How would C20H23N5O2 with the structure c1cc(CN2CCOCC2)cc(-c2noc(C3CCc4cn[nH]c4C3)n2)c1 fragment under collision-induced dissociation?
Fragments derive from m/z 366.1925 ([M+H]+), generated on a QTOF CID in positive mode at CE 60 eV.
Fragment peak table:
131.0612 Th / 100
121.0756 Th / 14
119.0610 Th / 40
118.0531 Th / 18
116.0501 Th / 77
104.0495 Th / 23
89.0386 Th / 17
77.0386 Th / 14
Ion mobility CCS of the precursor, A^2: 180.7
